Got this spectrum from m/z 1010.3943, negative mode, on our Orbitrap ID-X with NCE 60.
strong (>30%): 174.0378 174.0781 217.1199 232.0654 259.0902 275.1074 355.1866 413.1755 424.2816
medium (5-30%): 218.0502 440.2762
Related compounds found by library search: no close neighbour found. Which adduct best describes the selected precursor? [M-H]-. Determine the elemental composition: C50H62ClN11O6S2. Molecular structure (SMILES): Cc1nc(Nc2ncc(C(=O)Nc3c(C)cccc3Cl)s2)cc(N2CCN(C(=O)CCCCCCC(=O)NC(C(=O)N3CC(O)CC3C(=O)NCc3ccc(-c4scnc4C)cc3)C(C)(C)C)CC2)n1.
